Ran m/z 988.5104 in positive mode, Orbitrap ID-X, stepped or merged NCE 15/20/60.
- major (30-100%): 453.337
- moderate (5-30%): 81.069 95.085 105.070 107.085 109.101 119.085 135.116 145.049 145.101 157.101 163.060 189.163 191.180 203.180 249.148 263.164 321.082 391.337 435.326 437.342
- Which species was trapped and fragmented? [M+NH4]+
- Which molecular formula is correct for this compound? C48H74O20
- Top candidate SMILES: CC1(C)CC2C3=CCC4C5(C)CCC(OC6OC(C(=O)O)C(O)C(O)C6OC6OC(CO)C(O)C(O)C6O)C(C)(C)C5CCC4(C)C3(C)C=CC2(C(=O)O)CC1OC1OC(CO)C(O)C(O)C1O
